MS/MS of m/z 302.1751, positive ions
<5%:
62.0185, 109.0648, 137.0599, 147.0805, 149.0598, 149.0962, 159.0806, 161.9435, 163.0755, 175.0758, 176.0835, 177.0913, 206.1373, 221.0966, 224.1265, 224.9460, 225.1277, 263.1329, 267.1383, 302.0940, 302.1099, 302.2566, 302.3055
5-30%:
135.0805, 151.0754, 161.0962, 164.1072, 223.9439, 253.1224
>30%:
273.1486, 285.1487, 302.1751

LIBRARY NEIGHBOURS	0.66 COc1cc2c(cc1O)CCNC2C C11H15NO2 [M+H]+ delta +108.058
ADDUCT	[M+H]+
CANDIDATE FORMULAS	C18H23NO3 (+0.1 ppm), C16H25F2NS (+0.8 ppm), C13H26F3NOS (-3.0 ppm); 11 CHNOPSFCl formulas within 5 ppm
FORMULA	C18H23NO3
FRAGMENTS	285.1487 C18H21O3+, 273.1486 C17H21O3+, 253.1224 C17H17O2+, 164.1072 C10H14NO+, 151.0754 C9H11O2+
SMILES	COC1=CCC2=C(CCNC2Cc2ccc(O)c(OC)c2)C1
INSTRUMENT	Orbitrap ID-X
COLLISION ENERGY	NCE 15%
